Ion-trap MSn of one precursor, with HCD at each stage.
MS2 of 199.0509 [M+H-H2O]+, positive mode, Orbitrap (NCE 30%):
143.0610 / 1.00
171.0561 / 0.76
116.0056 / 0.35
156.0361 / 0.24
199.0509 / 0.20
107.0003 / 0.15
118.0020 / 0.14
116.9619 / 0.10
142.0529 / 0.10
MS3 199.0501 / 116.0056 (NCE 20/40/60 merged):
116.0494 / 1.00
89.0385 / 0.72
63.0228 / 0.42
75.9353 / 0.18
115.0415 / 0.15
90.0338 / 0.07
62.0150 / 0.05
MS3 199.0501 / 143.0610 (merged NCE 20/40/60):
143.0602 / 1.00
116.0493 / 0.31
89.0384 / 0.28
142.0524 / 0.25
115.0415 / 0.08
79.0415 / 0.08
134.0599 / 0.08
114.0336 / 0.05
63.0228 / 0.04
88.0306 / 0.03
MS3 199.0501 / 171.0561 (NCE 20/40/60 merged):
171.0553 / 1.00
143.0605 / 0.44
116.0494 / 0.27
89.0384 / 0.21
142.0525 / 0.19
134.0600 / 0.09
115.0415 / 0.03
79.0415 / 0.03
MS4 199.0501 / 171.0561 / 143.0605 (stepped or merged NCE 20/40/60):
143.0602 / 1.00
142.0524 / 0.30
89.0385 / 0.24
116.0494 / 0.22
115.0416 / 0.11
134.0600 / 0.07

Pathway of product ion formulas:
C11H7N2O2+, minus C2O2 gives C9H7N2+
C11H7N2O2+, minus CO gives C10H7N2O+, minus CO gives C9H7N2+
- Which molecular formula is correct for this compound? C11H8N2O3
- Structure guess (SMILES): c1cc(C(=O)O)c(=O)[nH]c1-c1cccnc1
